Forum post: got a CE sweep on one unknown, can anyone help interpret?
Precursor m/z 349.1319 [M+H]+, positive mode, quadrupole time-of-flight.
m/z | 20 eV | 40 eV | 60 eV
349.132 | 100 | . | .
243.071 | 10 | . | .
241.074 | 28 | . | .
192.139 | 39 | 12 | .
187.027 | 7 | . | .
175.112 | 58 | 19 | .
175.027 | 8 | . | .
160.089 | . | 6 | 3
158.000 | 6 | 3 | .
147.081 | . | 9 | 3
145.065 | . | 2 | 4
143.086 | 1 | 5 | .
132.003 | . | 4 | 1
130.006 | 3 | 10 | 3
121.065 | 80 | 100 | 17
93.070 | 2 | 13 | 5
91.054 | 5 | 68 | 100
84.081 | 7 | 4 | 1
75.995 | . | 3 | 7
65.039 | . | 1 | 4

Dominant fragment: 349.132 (C18H22ClN2O3+) at low energy, 91.054 (C7H7+) at high energy.
Which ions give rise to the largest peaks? 241.074 C11H14ClN2O2+, 192.139 C12H18NO+, 175.112 C12H15O+, 130.006 C5H5ClNO+, 121.065 C8H9O+, 93.070 C7H9+, 91.054 C7H7+
Proposed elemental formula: C18H21ClN2O3
Give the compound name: 2-(5-chloro-3-methyl-1,2-oxazol-4-yl)-1-{2-[(2-methoxyphenyl)methyl]pyrrolidin-1-yl}ethan-1-one
SMILES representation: COc1ccccc1CC1CCCN1C(=O)Cc1c(C)noc1Cl
